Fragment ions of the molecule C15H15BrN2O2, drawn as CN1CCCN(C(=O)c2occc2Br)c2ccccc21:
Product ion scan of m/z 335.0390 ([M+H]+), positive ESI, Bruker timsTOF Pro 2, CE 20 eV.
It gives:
(335.040,83) = C15H16BrN2O2+,(189.103,42) = C11H13N2O+,(162.115,67) = C10H14N2+,(161.108,100) = C10H13N2+,(161.071,87) = C9H9N2O+,(158.945,8),(133.076,10) = C8H9N2+
CCS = 161.6
